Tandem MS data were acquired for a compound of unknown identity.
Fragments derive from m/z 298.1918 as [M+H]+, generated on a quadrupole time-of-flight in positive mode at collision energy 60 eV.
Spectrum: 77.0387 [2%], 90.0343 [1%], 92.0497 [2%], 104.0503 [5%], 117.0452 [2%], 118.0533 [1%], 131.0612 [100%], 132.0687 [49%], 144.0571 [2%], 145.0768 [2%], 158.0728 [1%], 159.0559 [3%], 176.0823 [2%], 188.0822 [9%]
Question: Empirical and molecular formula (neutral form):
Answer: C18H23N3O
Question: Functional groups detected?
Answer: amide, benzene ring, imidazole
Question: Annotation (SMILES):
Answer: c1ccc2ncn(C)c2c1C(=O)N1CC2(CCC2)C1C(C)C
